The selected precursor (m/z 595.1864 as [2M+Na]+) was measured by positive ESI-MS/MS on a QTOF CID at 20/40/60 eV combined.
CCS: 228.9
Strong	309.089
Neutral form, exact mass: 286.0987. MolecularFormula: C12H18N2O4S.
